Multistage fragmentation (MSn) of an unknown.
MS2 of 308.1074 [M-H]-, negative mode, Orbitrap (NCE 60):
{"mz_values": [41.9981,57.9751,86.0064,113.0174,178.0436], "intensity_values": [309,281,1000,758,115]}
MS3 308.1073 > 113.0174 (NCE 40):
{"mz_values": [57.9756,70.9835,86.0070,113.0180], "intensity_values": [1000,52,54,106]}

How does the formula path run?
C14H18N3O3S- -(C10H13NO3)-> C4H5N2S-
FORMULA: C14H19N3O3S
SMILES: Cc1ncc(NC(=O)C(=O)NC2CC3CC(CO)CC32)s1
